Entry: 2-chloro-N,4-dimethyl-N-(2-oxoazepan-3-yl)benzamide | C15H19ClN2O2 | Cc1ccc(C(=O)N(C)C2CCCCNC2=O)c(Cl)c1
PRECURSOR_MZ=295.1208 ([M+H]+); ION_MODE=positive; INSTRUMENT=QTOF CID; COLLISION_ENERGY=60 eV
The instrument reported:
84.0812 , 6 = C5H10N+; 89.0391 , 38 = C7H5+;
99.0000 , 23; 125.0156 , 100 = C7H6Cl+;
153.0113 , 31 = C8H6ClO+
